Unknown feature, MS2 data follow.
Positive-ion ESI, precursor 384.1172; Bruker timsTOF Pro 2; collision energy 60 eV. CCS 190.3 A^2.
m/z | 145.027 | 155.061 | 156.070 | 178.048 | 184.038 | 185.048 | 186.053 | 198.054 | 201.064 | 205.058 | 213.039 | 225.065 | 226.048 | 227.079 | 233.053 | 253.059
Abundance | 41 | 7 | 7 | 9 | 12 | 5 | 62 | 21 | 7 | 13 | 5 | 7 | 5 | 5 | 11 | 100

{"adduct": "[M+H]+", "precursor_ion": "C17H17F3N3O4+", "formula": "C17H16F3N3O4", "rdbe": "10", "groups": "carboxylic acid, amide, benzene ring, morpholine, pyrazole, trifluoromethyl", "smiles": "c1cc(-n2ncc(C(=O)N3CCOCC3C(=O)O)c2C)cc(C(F)(F)F)c1"}
